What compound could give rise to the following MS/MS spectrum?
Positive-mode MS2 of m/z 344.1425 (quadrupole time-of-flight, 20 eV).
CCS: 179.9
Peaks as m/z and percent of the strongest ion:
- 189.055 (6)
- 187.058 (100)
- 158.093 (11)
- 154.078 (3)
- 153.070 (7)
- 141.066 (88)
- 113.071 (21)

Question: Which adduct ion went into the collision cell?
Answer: [M+H]+
Question: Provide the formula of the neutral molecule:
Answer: C18H21N3O2S
Question: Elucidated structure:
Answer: C(c1ccccc1)C(NC(=O)CN1CCCNC1=O)c1cccs1
